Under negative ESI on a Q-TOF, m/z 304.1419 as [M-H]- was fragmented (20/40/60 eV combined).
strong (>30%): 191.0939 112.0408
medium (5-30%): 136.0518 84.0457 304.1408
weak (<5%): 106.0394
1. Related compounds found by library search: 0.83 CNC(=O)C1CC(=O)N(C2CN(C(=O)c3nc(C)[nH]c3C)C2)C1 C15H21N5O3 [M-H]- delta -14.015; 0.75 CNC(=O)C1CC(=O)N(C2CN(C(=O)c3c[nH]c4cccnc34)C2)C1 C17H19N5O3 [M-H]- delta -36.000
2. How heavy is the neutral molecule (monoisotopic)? 305.1488
3. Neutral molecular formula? C14H19N5O3
4. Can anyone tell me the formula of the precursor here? C14H18N5O3-
5. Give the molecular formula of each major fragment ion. 191.0939 C9H11N4O-; 136.0518 C6H6N3O-; 112.0408 C5H6NO2-
6. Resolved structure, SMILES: CNC(=O)C1CC(=O)N(C2CN(C(=O)c3cn[nH]c3C)C2)C1
